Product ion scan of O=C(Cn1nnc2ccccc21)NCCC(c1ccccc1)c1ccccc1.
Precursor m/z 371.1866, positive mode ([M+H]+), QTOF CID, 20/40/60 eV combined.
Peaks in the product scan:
[91.0550 : 46% (C7H7+), 106.0659 : 18%, 115.0547 : 22% (C9H7+), 117.0705 : 40% (C9H9+), 148.0749 : 5%, 152.0626 : 6%, 165.0703 : 13% (C13H9+), 166.0779 : 11% (C13H10+), 167.0858 : 23% (C13H11+), 178.0781 : 19%, 179.0858 : 24% (C14H11+), 181.1009 : 14% (C14H13+), 182.0983 : 11%, 193.1007 : 13% (C15H13+), 195.1163 : 7% (C15H15+), 252.1391 : 11% (C17H18NO+), 343.1812 : 19%, 371.1875 : 100% (C23H23N4O+)]
Ion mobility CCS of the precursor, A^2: 196.3
